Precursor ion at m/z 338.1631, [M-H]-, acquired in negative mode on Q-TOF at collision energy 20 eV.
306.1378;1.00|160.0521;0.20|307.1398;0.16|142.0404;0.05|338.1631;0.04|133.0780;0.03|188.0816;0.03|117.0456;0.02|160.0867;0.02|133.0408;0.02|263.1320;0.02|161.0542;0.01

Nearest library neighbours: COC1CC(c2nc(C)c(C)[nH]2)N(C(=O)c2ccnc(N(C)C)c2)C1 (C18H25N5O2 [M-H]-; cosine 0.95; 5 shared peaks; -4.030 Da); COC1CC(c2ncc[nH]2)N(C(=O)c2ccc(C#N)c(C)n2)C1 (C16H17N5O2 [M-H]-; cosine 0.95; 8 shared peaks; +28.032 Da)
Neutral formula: C18H21N5O2
Precursor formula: C18H20N5O2-
Losses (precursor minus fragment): CH4O (methanol) to 306.1378
Proposed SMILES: COC1CC(c2nc(C)c(C)[nH]2)N(C(=O)c2cc(C)c(C#N)cn2)C1
